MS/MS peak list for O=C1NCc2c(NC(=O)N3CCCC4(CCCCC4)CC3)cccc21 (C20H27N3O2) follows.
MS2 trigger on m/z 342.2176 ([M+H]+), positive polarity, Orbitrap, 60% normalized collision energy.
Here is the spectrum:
> 30 %: 175.050 [C9H7N2O2+] | 5–30 %: 67.054 [C5H7+]	95.085 [C7H11+]	132.044 [C8H6NO+]	157.040 [C9H5N2O+]	168.175 [C11H22N+] | ≤ 5 %: 55.054 [C4H7+]	69.070 [C5H9+]	81.070 [C6H9+]	109.101 [C8H13+]	147.055 [C8H7N2O+]
